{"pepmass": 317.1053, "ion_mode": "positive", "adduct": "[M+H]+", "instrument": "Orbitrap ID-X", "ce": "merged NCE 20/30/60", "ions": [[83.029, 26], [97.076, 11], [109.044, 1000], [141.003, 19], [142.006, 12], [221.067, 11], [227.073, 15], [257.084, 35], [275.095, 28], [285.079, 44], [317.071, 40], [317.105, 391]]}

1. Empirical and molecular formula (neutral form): C15H13FN4O3
2. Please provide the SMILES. COC(=O)Cn1cnc2c(cnn2Cc2ccccc2F)c1=O
